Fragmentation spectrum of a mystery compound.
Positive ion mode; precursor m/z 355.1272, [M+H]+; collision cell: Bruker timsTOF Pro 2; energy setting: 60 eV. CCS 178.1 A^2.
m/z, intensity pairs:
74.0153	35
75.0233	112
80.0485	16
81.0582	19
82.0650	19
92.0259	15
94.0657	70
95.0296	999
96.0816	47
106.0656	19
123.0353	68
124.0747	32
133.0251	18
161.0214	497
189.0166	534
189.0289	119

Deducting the [M+H]+ adduct from the precursor gives 355.1272 - 1.0073 = 354.1199 Da.
93 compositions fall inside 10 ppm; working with C17H17F3N2O3 (+2.2 ppm; RDBE 9).
Reading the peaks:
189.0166 C8H4F3O2+, loss of C9H14N2O
161.0214 C7H4F3O+, loss of C10H14N2O2
124.0747 C7H10NO+, loss of C10H8F3NO2
96.0816 C6H10N+, loss of C11H8F3NO3
94.0657 C6H8N+, loss of C11H10F3NO3
75.0233 C6H3+, loss of C11H15F3N2O3
74.0153 C6H2+, loss of C11H16F3N2O3
Structural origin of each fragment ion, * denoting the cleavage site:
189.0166 *C(=O)c1cccc(OC(F)(F)F)c1
161.0214 *c1cccc(OC(F)(F)F)c1
124.0747 *OCC(*)c1cccn1C
96.0816 *C(*)c1cccn1C
Result: 3-(1-methyl-1H-pyrrol-2-yl)-4-[3-(trifluoromethoxy)benzoyl]morpholine | C17H17F3N2O3 | c1cc(OC(F)(F)F)cc(C(=O)N2CCOCC2c2cccn2C)c1
